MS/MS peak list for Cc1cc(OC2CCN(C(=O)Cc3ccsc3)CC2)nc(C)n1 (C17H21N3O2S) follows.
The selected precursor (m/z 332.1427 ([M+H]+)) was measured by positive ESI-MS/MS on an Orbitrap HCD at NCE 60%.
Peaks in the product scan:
Intense [above 30% of base peak]: m/z 125.0705 [C6H9N2O+]; 84.0804 [C5H10N+]; 84.0440 [C4H6NO+]
Moderate [5-30%]: m/z 97.0103 [C5H5S+]; 56.0492 [C3H6N+]; 138.0368 [C7H8NS+]; 55.0540 [C4H7+]; 42.0337 [C2H4N+]
Faint [below 5%]: m/z 67.0538 [C5H7+]; 137.0052 [C7H5OS+]; 97.0443; 70.0648 [C4H8N+]; 125.0394
